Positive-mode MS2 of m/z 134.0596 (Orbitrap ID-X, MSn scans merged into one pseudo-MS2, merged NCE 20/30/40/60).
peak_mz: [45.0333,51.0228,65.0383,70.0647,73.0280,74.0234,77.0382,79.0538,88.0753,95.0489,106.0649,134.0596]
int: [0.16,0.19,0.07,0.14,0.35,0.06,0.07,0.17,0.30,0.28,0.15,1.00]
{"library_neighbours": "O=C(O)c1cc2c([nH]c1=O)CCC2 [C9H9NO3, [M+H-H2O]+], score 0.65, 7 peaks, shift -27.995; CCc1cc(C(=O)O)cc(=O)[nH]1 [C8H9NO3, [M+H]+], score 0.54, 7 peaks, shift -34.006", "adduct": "[M+H-2H2O]+", "candidate_formulas": "C6H13F2NS (-1.3 ppm), C8H11NO3 (-2.6 ppm)", "formula": "C8H11NO3", "precursor_ion": "C8H8NO+", "class": "Pyridoxines", "np_class": "Alkaloids; Nicotinic acid alkaloids", "smiles": "Cc1ncc(CO)c(CO)c1O", "name": "pyridoxine", "reported_from": "Homo sapiens, Escherichia coli"}
